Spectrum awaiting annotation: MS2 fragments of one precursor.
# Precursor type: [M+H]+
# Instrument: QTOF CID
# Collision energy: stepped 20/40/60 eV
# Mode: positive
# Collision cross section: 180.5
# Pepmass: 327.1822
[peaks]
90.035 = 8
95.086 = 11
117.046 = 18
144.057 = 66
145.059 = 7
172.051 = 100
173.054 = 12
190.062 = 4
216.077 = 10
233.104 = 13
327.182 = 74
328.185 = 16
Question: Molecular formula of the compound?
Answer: C18H22N4O2
Question: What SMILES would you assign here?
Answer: O=C(c1cccc(-c2ncn[nH]2)c1)N1CCOC2(CCCCC2)C1
